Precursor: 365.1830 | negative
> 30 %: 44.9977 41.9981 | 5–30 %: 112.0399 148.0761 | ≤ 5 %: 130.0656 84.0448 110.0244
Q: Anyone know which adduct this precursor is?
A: [M+HCOO]-
Q: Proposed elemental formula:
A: C16H24N4O3
Q: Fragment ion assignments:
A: 148.0761 C9H10NO-; 112.0399 C5H6NO2-; 41.9981 CNO-
Q: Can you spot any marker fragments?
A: 41.9981 = cyanate
Q: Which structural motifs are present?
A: amide; secondary amine; benzene ring
Q: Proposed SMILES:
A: CC(NC(=O)CNC(C)(C(N)=O)c1ccccc1)C(=O)N(C)C
Q: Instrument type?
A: Orbitrap ID-X
Q: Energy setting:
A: NCE 60
